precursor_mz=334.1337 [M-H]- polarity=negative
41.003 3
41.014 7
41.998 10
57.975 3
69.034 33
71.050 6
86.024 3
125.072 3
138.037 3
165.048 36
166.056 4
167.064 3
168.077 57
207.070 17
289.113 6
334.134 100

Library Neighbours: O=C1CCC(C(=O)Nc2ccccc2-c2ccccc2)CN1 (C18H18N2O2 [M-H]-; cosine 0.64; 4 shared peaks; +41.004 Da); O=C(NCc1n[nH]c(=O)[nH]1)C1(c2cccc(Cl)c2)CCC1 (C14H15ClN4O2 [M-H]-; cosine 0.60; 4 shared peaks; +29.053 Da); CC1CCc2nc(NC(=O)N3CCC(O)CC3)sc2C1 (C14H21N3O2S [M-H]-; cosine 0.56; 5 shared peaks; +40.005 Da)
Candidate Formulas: C12H25ClF3N3S (0.0 ppm), C15H21N5O2S (-1.8 ppm), C16H22N3O3P (+3.3 ppm); 23 CHNOPSFCl formulas within 5 ppm
Formula: C15H21N5O2S
Fragments: 207.070 C9H11N4S-, 69.034 C4H5O-, 41.998 CNO-
Diagnostic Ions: 41.998 = cyanate
Smiles: C1CN(c2nn3cc(C4CCCC4)nc3s2)CCC1(O)C(N)=O
Instrument: Orbitrap ID-X
Collision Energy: NCE 20/30/60 merged
